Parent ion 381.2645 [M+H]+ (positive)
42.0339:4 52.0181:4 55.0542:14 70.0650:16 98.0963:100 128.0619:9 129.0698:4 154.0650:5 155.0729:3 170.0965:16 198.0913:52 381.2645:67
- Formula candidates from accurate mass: C19H37FO6 (-0.5 ppm), C23H32N4O (-1.0 ppm), C20H38F2O2S (+3.1 ppm), C20H33FN4O2 (-4.0 ppm); 13 CHNOPSFCl formulas within 5 ppm
- What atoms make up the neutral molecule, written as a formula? C23H32N4O
- Elucidated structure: Cc1ccc(-c2cc(C(=O)N3CCN(C4CCN(C)CC4)CC3)n(C)c2)cc1
- What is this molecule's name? 1-[1-METHYL-4-(4-METHYLPHENYL)-1H-PYRROLE-2-CARBONYL]-4-(1-METHYLPIPERIDIN-4-YL)PIPERAZINE
- MS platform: Orbitrap ID-X, MSn scans merged into one pseudo-MS2
- Energy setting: merged NCE 20/30/40/60
